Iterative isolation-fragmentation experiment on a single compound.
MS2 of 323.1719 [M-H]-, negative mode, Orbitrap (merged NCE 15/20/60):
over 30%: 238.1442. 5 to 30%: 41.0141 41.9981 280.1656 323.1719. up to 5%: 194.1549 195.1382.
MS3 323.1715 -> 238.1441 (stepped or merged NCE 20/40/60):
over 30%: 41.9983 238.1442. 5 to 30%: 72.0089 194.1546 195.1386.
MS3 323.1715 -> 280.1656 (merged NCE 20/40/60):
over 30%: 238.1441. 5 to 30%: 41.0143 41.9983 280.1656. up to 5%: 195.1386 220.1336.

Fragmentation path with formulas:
C15H23N4O4- -(CHNO)-> C14H22N3O3-
Question: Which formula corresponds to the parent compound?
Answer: C15H24N4O4
Question: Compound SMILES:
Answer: NC(=O)c1noc(C(CCCC2CCCCC2)CC(=O)NO)n1
